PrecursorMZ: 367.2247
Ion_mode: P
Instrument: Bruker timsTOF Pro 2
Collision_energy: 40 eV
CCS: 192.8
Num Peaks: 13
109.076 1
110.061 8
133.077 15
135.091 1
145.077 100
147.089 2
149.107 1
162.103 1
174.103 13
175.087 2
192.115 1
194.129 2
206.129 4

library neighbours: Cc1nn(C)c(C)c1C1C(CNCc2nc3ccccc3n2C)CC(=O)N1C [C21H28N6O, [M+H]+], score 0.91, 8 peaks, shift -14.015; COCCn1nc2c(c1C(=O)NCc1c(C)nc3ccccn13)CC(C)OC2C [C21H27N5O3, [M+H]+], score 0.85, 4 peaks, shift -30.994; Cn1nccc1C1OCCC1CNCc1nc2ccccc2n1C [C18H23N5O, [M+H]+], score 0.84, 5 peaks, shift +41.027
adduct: [M+H]+
formula: C20H26N6O
fragments: 206.129 C11H16N3O+; 174.103 C10H12N3+; 145.077 C9H9N2+; 133.077 C8H9N2+; 110.061 C6H8NO+
smiles: C1(CNCc2nc3ccccc3n2C)CC(=O)N(C)C1c1cnn(C)c1C
